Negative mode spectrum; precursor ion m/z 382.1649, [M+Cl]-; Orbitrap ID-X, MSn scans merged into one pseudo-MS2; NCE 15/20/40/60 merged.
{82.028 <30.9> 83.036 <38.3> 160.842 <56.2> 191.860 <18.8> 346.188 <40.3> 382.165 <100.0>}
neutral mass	347.1957
formula	C17H25N5O3
fragments	346.188 C17H24N5O3-; 83.036 C2H3N4-; 82.028 C2H2N4-
smiles	CCOc1cc(CNc2ncn[nH]2)ccc1OCC(=O)NC(C)(C)C
